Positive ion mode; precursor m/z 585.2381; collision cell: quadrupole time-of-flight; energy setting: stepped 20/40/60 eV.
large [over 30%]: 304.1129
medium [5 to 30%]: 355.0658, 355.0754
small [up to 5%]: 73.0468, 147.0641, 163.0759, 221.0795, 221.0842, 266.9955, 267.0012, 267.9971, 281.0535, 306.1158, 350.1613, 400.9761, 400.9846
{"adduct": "[2M+Na]+", "formula": "C12H18F3NO3", "smiles": "CC(CNC(=O)C1CCCCC1C(F)(F)F)C(=O)O"}
